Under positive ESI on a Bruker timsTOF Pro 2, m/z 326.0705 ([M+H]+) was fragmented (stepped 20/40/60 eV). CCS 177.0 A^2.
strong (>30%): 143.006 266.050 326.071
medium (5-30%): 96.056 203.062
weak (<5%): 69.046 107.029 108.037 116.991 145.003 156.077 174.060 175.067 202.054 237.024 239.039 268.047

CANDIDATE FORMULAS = C14H13ClFN3O3 (+0.9 ppm), C10H14F2N3O5P (-2.1 ppm), C10H14F3N5S2 (-3.2 ppm), C11H20Cl2F3NS (-4.1 ppm), C10H6F3N9O (-4.7 ppm); 79 CHNOPSFCl formulas within 10 ppm
FORMULA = C14H13ClFN3O3
FRAGMENTS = 266.050 C12H10ClFN3O+, 143.006 C7H5ClF+, 96.056 C4H6N3+
RDBE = 9
SMILES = COC(=O)Cn1cc(NC(=O)Cc2ccc(F)cc2Cl)cn1
